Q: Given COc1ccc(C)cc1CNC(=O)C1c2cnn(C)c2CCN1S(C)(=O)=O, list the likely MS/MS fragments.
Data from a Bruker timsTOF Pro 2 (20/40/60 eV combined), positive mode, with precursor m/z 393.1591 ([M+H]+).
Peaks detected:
abundant (over 30%) at m/z 105.0701 / 135.0809.
less abundant (5 to 30%) at m/z 77.0386 / 79.0543 / 103.0544 / 109.0763 / 214.0653 / 393.1591.
